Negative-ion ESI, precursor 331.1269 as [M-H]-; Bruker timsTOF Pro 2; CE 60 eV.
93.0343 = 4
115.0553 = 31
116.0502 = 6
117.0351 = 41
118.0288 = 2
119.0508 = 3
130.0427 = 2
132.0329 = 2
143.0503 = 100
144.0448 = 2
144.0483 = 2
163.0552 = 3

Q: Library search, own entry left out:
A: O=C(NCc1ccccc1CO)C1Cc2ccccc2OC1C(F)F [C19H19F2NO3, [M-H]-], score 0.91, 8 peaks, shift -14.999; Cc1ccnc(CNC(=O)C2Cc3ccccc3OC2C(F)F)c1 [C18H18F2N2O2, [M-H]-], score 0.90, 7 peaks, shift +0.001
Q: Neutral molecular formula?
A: C18H18F2N2O2
Q: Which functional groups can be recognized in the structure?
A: amide, benzene ring, pyridine
Q: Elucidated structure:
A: c1ccc2c(c1)OC(C(F)F)C(C(=O)NC(C)c1cccnc1)C2
